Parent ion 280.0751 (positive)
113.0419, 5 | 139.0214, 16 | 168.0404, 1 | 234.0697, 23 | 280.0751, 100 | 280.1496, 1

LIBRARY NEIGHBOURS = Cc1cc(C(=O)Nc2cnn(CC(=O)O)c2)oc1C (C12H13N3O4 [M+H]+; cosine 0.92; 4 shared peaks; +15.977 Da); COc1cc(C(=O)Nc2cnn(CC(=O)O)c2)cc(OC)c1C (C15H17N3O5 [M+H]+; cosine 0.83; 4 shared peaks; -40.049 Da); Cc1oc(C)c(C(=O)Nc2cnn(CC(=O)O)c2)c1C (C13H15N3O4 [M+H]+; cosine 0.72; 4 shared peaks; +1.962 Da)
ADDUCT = [M+H]+
NEUTRAL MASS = 279.0678
FORMULA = C12H13N3O3S
SMILES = c1c(C(=O)Nc2cnn(CC(=O)O)c2)sc(C)c1C
INSTRUMENT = Orbitrap ID-X
COLLISION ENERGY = NCE 15
